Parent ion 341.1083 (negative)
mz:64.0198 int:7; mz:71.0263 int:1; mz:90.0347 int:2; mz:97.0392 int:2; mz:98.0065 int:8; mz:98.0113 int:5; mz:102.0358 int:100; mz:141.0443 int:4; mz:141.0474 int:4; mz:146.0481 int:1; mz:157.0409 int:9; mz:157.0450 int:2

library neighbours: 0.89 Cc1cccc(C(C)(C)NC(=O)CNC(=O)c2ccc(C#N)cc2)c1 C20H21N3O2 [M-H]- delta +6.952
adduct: [M-H]-
neutral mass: 342.1150
formula: C17H18N4O2S
groups: amide; nitrile; benzene ring; thiazole
smiles: Cc1cnc(C(C)(C)NC(=O)CNC(=O)c2ccc(C#N)cc2)s1
instrument: Bruker timsTOF Pro 2
collision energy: 60 eV
ccs: 185.0
